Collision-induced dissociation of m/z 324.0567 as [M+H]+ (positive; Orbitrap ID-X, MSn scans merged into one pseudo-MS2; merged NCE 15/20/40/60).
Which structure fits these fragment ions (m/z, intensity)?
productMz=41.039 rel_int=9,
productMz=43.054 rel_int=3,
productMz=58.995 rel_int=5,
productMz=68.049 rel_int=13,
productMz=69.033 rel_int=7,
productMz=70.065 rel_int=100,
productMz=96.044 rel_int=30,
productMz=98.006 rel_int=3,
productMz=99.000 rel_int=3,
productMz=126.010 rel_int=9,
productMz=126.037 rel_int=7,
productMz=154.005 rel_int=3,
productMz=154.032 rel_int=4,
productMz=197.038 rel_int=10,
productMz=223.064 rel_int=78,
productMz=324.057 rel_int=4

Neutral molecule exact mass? 323.0495. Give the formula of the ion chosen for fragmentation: C14H15ClN3O2S+. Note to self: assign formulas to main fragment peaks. 223.064 C11H12ClN2O+, 96.044 C5H6NO+, 70.065 C4H8N+. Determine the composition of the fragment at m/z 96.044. C5H6NO+. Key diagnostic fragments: 70.065 = pyrrolinium (proline/pyrrolidine immonium). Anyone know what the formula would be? C14H14ClN3O2S. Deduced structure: O=C(Nc1ccccc1Cl)N1CCC(Oc2nccs2)C1.
